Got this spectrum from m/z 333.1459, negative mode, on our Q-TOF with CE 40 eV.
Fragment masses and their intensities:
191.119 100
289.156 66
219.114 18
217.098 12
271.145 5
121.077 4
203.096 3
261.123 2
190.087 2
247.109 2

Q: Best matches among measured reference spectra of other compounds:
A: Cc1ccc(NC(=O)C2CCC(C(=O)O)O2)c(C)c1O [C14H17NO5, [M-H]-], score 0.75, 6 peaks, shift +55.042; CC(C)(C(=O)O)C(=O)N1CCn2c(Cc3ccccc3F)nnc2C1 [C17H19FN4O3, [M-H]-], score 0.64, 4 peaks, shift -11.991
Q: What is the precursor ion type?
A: [M-H]-
Q: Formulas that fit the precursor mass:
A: C8H24F2N8S2 (-0.5 ppm), C17H22N2O5 (+0.9 ppm), C18H26N2S2 (-1.7 ppm), C14H23FN2O6 (-2.5 ppm), C12H26Cl2F2N4 (+8.7 ppm); 50 CHNOPSFCl formulas within 10 ppm
Q: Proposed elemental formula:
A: C17H22N2O5
Q: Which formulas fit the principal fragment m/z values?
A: 289.156 C16H21N2O3-, 219.114 C12H15N2O2-, 191.119 C11H15N2O-
Q: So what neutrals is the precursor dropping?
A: CO2 (carbon dioxide) to 289.156
Q: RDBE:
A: 8
Q: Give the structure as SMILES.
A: CC(C)(C(=O)O)C(=O)NCc1cccc(NC(=O)C2CCCO2)c1
Q: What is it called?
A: 2,2-dimethyl-2-({[3-(oxolane-2-amido)phenyl]methyl}carbamoyl)acetic acid
